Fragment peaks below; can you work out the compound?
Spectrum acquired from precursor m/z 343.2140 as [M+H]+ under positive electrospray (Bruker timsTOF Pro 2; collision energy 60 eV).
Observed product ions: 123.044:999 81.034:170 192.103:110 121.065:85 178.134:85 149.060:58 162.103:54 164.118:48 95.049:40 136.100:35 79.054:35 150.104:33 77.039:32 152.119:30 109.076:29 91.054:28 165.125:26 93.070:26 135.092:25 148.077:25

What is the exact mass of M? 342.2056
Which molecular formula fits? C19H26N4O2
IHD? 9
What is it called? 4-[4-(2,5-dimethylfuran-3-carbonyl)piperazin-1-yl]-6-methyl-2-(propan-2-yl)pyrimidine
Structure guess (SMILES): Cc1cc(N2CCN(C(=O)c3cc(C)oc3C)CC2)nc(C(C)C)n1
